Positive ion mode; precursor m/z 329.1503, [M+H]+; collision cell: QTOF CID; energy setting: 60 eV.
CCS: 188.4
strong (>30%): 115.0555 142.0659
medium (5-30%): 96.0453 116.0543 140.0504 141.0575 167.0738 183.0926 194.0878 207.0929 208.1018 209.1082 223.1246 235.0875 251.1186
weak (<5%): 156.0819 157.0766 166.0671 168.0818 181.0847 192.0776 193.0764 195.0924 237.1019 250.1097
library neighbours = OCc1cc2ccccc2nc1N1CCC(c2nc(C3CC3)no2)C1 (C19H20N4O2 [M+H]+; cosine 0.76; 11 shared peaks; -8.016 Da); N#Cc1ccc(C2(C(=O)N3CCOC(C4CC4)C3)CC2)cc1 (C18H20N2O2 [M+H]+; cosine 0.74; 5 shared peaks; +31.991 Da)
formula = C18H20N2O4
fragments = 251.1186 C16H15N2O+; 235.0875 C15H11N2O+; 209.1082 C14H13N2+; 207.0929 C14H11N2+; 115.0555 C9H7+
groups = carboxylic acid, methoxy, benzene ring, pyrimidine
smiles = COCc1cccc(C=Cc2nc(C)c(CCC(=O)O)c(=O)[nH]2)c1
